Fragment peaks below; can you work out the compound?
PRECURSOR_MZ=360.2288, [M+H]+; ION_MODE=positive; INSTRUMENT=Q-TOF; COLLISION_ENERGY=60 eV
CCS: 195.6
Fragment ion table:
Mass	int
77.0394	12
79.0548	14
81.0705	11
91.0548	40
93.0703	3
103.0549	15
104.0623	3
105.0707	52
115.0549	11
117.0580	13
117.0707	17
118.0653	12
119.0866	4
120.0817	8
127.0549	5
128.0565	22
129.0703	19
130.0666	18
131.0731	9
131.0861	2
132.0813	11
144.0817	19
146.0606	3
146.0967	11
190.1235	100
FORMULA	C20H29N3O3
SMILES	C(=O)(NC(CN1CCOCC1)c1ccccc1)N1CC2(CCOCC2)C1
